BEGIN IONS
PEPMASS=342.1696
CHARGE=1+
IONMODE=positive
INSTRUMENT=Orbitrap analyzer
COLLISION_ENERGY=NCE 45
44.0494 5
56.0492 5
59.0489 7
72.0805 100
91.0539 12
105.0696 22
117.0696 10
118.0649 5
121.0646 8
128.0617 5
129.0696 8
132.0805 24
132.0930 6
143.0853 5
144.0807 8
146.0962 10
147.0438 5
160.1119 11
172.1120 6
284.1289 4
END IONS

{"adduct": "[M+H]+", "candidate_formulas": "C20H23NO4 (-1.1 ppm), C14H24N5O3P (+1.9 ppm), C14H29Cl2N3O2 (-4.0 ppm), C11H22F3N7S (+4.0 ppm); 22 CHNOPSFCl formulas within 5 ppm", "formula": "C20H23NO4", "diagnostic_ions": "91.0539 = benzyl/tropylium", "smiles": "CC1CN(CCOc2cccc(C(=O)O)c2)CC(c2ccccc2)O1"}
